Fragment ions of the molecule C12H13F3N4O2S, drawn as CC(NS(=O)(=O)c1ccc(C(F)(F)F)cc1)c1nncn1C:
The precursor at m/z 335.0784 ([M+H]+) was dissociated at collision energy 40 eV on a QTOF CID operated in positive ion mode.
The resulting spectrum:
69.0449 40
82.0405 32
84.0559 966
110.0716 999
145.0263 973
168.0619 28
173.0324 260
208.9878 336
252.0295 52
